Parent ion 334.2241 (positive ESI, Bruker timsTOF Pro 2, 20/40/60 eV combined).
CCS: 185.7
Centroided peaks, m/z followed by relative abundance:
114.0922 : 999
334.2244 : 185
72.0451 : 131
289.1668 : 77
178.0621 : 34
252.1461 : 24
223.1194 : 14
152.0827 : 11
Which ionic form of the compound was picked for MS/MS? [M+H]+. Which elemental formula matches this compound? C17H27N5O2. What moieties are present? amide; urea; piperidine; pyrrolidine; pyrazole. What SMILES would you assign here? CN(C)C(=O)CCCn1ccc(NC(=O)N2CC3C(C2)C3(C)C)n1.
